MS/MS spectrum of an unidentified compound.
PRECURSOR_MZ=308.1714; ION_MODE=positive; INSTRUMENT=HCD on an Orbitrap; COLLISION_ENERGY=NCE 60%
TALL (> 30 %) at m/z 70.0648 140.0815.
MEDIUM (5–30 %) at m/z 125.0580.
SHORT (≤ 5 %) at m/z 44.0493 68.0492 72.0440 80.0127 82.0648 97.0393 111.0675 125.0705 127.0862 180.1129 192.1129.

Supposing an [M+H]+ ion, M works out to 308.1714 - 1.0073 = 307.1641 Da.
At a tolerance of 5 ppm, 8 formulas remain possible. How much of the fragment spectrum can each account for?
C14H21N5O3 -1.0 ppm, 100%
C9H22ClN9O +1.8 ppm, 98%
C13H25NO7 +3.3 ppm, 61%
C11H22FN5O4 -4.7 ppm, 97%
On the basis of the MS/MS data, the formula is C14H21N5O3 (-1.0 ppm; 7 rings and double bonds).
Subformula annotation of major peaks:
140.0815 C6H10N3O+, loss of C8H12N2O2
125.0705 C6H9N2O+, loss of C8H13N3O2
125.0580 C5H7N3O+, loss of C9H15N2O2
97.0393 C4H5N2O+, loss of C10H17N3O2
70.0648 C4H8N+, loss of C10H14N4O3; pyrrolinium (proline/pyrrolidine immonium)
Structural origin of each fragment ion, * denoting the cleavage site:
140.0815 *Oc1ccc(N(C)C)nn1
125.0705 *NCC(=O)N1CCC(*)C1
97.0393 *Oc1ccc(*)nn1
70.0648 *C1CCN(*)C1
Match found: C14H21N5O3 / CC(=O)NCC(=O)N1CCC(Oc2ccc(N(C)C)nn2)C1
